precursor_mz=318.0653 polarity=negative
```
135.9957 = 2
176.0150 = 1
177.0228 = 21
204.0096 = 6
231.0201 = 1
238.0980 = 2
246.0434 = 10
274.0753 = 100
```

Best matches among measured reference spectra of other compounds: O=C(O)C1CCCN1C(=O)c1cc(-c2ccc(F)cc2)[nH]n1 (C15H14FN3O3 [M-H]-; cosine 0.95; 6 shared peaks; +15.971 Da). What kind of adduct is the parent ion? [M-H]-. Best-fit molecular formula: C15H14ClN3O3. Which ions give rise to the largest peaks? 274.0753 C14H13ClN3O-, 246.0434 C12H9ClN3O-, 177.0228 C9H6ClN2-. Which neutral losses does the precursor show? CO2 (carbon dioxide) to 274.0753. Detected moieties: carboxylic acid; amide; benzene ring; pyrrolidine; pyrazole; aryl chloride. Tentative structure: C1(C(=O)O)CCCN1C(=O)c1cc(-c2ccc(Cl)cc2)n[nH]1. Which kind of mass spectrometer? Bruker timsTOF Pro 2. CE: 40 eV. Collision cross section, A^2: 174.9.
